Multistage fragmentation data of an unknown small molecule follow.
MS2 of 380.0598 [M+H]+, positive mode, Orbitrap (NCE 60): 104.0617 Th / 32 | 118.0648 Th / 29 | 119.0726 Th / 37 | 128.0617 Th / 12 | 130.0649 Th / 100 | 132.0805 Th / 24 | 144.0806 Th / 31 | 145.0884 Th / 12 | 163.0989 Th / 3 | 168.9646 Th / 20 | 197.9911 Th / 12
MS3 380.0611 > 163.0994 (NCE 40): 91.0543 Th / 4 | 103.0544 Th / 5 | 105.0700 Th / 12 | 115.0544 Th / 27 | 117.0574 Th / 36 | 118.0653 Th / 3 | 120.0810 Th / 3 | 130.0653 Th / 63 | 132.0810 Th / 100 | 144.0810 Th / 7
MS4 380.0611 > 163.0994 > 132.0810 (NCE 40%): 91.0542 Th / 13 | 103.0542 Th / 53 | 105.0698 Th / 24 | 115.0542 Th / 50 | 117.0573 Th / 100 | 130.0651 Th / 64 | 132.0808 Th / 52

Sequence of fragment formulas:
C16H19BrN3O3+ -(C6H6BrN2O2)-> C10H13NO+ -(CH3O)-> C9H10N+
1. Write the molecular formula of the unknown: C16H18BrN3O3
2. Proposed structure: Cc1cc(CNC(=O)N2CCOC(c3ccccc3Br)C2)on1
